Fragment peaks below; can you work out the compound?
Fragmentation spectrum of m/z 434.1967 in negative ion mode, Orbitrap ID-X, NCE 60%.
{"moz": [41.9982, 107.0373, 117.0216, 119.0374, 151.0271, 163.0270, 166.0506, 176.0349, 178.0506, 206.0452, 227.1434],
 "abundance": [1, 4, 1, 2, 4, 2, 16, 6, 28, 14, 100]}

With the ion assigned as [M-H]-, the free molecule has mass 434.1967 + 1.0073 = 435.2040.
My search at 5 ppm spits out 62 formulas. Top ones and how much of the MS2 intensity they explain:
C16H27F2N7O5 -0.5 ppm, 100%
C20H30N5O4P +1.0 ppm, 100%
C26H29NO5 -1.4 ppm, 100%
Fragment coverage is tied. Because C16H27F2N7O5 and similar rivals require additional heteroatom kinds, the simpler C26H29NO5 is chosen (-1.4 ppm; RDBE 13).
Can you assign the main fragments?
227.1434 C16H19O-, loss of C10H9NO4
206.0452 C10H8NO4-, loss of C16H20O
178.0506 C9H8NO3-, loss of C17H20O2
176.0349 C9H6NO3-, loss of C17H22O2
166.0506 C8H8NO3-, loss of C18H20O2
151.0271 C7H5NO3-, loss of C19H23O2
107.0373 C6H5NO-, loss of C20H23O4
Candidate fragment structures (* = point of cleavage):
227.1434 *Oc1ccc(C23CC4CC(CC(C4)C2)C3)cc1
206.0452 *CC(=O)Nc1cc(C(=O)OC)ccc1O
166.0506 *Nc1cc(C(=O)OC)ccc1O
151.0271 *Nc1cc(C(=O)O*)ccc1O
All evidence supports C26H29NO5 with the connectivity COC(=O)c1ccc(O)c(NC(=O)COc2ccc(C34CC5CC(CC(C5)C3)C4)cc2)c1.
Class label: Benzene and substituted derivatives / Benzoic acids and derivatives
